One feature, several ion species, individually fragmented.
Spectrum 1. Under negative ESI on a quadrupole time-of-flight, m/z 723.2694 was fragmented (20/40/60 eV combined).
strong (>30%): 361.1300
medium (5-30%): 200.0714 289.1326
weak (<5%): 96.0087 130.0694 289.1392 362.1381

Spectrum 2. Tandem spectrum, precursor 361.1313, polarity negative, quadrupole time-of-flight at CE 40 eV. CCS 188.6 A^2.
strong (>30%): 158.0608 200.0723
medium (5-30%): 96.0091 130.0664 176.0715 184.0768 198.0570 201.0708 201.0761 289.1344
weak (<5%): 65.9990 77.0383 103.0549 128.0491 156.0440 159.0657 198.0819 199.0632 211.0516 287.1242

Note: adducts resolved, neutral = 362.1383 from 723.2694 as [2M-H]-; 362.1386 from 361.1313 as [M-H]-.
formula	C20H18N4O3
fragments	from the [2M-H]- precursor, 361.1300 C20H17N4O3-; 289.1326 C14H17N4O3-; 96.0087 C4H2NO2-
smiles	O=C(O)C1Cc2ccccc2CN1C(=O)c1cn(Cc2ccccc2)nn1
name	2-(1-benzyl-1H-1,2,3-triazole-4-carbonyl)-1,2,3,4-tetrahydroisoquinoline-3-carboxylic acid
